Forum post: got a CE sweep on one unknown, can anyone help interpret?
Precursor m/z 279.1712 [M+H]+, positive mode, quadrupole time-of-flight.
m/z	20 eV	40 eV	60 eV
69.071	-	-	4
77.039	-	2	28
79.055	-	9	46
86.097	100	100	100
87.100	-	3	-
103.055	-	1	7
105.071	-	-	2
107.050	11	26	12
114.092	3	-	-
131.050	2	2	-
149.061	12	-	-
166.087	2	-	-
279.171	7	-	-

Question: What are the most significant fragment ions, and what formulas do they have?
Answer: 149.061 C9H9O2+; 86.097 C5H12N+; 79.055 C6H7+; 77.039 C6H5+
Question: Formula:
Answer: C15H22N2O3
Question: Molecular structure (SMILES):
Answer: CCC(N)(CC)C(=O)NC(CC(=O)O)c1ccccc1
